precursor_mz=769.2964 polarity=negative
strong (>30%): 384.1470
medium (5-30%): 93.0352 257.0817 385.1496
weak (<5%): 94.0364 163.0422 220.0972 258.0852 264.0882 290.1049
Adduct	[2M-H]-
Formula	C21H23NO6
Fragments	384.1470 C21H22NO6-; 257.0817 C15H13O4-; 93.0352 C6H5O-
Smiles	O=C(O)CC1CN(C(=O)c2ccccc2OCCOc2ccccc2)CCO1
Instrument	Bruker timsTOF Pro 2
Collision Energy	40 eV
Ccs	269.1
